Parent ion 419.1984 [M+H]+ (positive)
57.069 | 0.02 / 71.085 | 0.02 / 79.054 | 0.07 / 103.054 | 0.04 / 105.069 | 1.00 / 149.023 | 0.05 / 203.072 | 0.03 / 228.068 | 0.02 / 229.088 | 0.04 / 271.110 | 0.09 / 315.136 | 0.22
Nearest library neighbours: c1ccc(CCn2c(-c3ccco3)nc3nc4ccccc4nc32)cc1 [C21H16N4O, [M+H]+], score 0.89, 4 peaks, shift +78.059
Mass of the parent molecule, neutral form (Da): 418.1917
Which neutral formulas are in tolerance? C16H33Cl2FN4O3 (-0.6 ppm), C23H23FN6O (-1.5 ppm), C17H37Cl2N2O3P (-1.8 ppm); 64 CHNOPSFCl formulas within 5 ppm
Chemical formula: C23H23FN6O
MS2 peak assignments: 315.136 C15H16FN6O+; 271.110 C13H12FN6+; 105.069 C8H9+; 103.054 C8H7+; 79.054 C6H7+
Enter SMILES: CC(Nc1nc(N2CCOCC2)c2cnn(-c3ccc(F)cc3)c2n1)c1ccccc1
Instrument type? Orbitrap ID-X
Collision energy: 60% (normalized)
